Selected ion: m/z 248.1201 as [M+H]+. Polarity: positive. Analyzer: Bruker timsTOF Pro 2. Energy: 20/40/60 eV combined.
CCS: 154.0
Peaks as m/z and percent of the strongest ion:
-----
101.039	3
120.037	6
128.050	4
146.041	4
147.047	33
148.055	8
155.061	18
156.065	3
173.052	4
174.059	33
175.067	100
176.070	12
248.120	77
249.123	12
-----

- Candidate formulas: C10H15F2N3O2 (-1.7 ppm), C13H14FN3O (+3.0 ppm), C11H19FNO2P (-3.7 ppm); 11 CHNOPSFCl formulas within 10 ppm
- Empirical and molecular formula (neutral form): C13H14FN3O
- Main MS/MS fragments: 175.067 C10H8FN2+; 174.059 C10H7FN2+; 147.047 C9H6FN+
- Structure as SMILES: CN(C)C(=O)CNc1ccnc2cc(F)ccc12
